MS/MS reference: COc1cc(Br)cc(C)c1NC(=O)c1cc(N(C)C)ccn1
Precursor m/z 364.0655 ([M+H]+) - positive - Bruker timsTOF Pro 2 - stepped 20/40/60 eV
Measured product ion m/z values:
High (above 30% of base peak): 121.077 346.055 364.066
Mid (5-30%): 79.042 94.066 106.053 149.072 224.119 331.032
Low (below 5%): 80.050 81.058 92.050 93.058 139.087 238.135 266.130
CCS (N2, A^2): 174.3
